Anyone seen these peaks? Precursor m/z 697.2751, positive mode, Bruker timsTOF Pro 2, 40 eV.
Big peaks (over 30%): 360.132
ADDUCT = [2M+Na]+
FORMULA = C19H19N3O3
PRECURSOR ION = C38H38N6NaO6+
RDBE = 12
